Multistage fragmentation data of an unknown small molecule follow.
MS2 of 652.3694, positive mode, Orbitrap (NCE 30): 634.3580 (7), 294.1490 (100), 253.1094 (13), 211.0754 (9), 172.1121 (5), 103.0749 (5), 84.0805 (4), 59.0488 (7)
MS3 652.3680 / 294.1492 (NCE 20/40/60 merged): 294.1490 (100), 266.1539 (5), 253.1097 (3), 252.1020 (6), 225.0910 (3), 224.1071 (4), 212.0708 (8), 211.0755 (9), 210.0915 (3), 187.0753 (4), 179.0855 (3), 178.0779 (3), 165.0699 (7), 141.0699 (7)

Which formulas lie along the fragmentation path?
C34H54NO11+, minus C15H34O9 gives C19H20NO2+
ADDUCT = [M+H]+
FORMULA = C34H53NO11
SMILES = C=CCN1CCC23c4c5ccc(O)c4OC2C(OCCOCCOCCOCCOCCOCCOCCOC)CCC3(O)C1C5
NAME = Naloxegol
